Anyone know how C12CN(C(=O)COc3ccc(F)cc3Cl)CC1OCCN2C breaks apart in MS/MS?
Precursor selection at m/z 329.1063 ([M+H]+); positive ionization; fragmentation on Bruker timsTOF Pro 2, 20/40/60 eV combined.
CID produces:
mz 329.107; intensity 100; label C15H19ClFN2O3+ | mz 112.076; intensity 67; label C6H10NO+ | mz 80.049; intensity 16; label C5H6N+ | mz 254.038; intensity 11; label C12H10ClFNO2+ | mz 82.065; intensity 10; label C5H8N+ | mz 159.001; intensity 10; label C7H5ClFO+ | mz 110.061; intensity 9; label C6H8NO+ | mz 126.092; intensity 9; label C7H12NO+
CCS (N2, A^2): 167.1
